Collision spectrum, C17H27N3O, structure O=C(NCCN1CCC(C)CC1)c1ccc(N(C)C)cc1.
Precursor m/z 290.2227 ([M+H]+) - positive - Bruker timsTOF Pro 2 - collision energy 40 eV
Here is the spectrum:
148.0765 ... 1.00 [C9H10NO+], 191.1184 ... 0.26 [C11H15N2O+], 120.0813 ... 0.06 [C8H10N+]
CCS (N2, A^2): 176.3
